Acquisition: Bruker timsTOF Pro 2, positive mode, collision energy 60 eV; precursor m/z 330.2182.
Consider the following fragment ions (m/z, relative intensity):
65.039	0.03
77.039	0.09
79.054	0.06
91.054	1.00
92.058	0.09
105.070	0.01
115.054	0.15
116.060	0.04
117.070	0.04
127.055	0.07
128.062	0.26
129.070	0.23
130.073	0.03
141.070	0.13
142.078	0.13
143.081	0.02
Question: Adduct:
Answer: [M+H]+
Question: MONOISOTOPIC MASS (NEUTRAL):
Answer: 329.2103
Question: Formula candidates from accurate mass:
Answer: C10H29FN7O2P (+1.5 ppm), C19H27N3O2 (+1.8 ppm), C17H32NO3P (-3.2 ppm), C14H28ClN7 (+4.4 ppm), C16H28F5N (-9.9 ppm); 20 CHNOPSFCl formulas within 10 ppm
Question: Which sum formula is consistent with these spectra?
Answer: C19H27N3O2
Question: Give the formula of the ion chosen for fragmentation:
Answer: C19H28N3O2+
Question: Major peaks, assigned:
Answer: 142.078 C11H10+; 141.070 C11H9+; 129.070 C10H9+; 128.062 C10H8+; 127.055 C10H7+; 115.054 C9H7+; 91.054 C7H7+; 77.039 C6H5+
Question: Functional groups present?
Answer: alcohol, secondary amine, benzene ring
Question: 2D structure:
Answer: CC(C)(C)c1nc(CNC(c2ccccc2)C2(CO)CCC2)no1
